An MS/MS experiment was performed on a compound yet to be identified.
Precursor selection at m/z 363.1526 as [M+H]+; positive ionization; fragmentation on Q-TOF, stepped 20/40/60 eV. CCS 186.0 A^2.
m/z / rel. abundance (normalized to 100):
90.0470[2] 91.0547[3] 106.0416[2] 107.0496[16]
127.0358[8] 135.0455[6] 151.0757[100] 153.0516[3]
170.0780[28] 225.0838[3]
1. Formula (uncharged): C19H20F2N2O3
2. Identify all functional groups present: methoxy, urea, benzene ring, aryl fluoride
3. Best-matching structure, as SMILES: COc1ccc(CNC(=O)NC2CC2c2c(F)cccc2F)cc1OC
4. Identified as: 3-[2-(2,6-difluorophenyl)cyclopropyl]-1-[(3,4-dimethoxyphenyl)methyl]urea
